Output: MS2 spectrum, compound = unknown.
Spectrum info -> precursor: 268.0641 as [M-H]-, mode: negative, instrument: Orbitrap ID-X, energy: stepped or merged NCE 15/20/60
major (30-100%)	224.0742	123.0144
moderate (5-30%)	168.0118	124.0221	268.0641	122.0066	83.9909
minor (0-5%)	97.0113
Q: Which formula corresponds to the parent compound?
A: C12H15NO4S
Q: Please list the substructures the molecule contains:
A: carboxylic acid; carbamate; thiophene
Q: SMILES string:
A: CC(C)(C)OC(=O)N1CCc2sc(C(=O)O)cc21
